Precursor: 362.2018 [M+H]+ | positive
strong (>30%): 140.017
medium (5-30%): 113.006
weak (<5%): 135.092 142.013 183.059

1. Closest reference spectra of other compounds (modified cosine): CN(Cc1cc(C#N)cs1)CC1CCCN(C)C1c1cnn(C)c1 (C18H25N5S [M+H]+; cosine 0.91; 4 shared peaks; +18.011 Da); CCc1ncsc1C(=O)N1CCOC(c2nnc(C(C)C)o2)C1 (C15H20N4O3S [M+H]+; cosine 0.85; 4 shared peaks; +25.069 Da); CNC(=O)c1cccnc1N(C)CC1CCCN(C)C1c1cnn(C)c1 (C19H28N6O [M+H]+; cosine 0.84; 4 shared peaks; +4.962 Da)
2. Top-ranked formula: C18H27N5OS
3. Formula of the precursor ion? C18H28N5OS+
4. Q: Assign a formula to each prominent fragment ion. 183.059 C8H11N2OS+, 140.017 C6H6NOS+, 113.006 C5H5OS+
5. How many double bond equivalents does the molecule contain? 8
6. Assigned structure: CN(Cc1cc(C(N)=O)cs1)CC1CCCN(C)C1c1cnn(C)c1
7. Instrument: Bruker timsTOF Pro 2
8. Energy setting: 40 eV
9. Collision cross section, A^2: 179.7
